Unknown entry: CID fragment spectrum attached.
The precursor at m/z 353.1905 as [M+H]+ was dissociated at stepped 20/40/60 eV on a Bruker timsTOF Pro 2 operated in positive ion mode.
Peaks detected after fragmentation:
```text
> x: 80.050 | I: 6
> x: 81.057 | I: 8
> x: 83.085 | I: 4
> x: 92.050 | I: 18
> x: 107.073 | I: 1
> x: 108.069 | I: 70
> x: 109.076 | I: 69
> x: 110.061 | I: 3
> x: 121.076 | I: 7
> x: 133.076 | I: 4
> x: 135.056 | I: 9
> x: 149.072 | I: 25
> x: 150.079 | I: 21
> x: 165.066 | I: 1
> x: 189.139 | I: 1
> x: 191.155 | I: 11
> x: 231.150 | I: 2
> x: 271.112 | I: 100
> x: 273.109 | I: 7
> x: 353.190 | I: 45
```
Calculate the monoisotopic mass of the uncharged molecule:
352.1821
Formula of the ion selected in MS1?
C18H29N2O3S+
Interpreted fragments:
271.112 C12H19N2O3S+; 150.079 C8H10N2O+; 149.072 C8H9N2O+; 109.076 C6H9N2+; 108.069 C6H8N2+
Which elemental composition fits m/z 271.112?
C12H19N2O3S+
Anyone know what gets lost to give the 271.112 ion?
C6H10
What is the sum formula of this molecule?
C18H28N2O3S
Unsaturation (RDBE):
6
Notes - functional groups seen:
sulfone; pyridine
Candidate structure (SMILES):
Cc1ccn(C(=O)CS(=O)(=O)CC(C)C)c(=NC2CCCCC2)c1
